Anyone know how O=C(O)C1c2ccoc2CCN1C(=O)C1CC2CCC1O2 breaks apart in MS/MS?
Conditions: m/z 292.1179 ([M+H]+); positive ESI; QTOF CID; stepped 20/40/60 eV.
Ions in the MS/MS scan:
above 30% of base peak: [79.056 [C6H7+]; 122.061 [C7H8NO+]; 125.061 [C7H9O2+]; 168.066 [C8H10NO3+]; 292.119 [C15H18NO5+]]
5-30%: [77.040 [C6H5+]; 81.035 [C5H5O+]; 97.066 [C6H9O+]; 139.040 [C7H7O3+]; 166.051 [C8H8NO3+]; 246.114 [C14H16NO3+]; 274.108 [C15H16NO4+]]
Collision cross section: 162.4
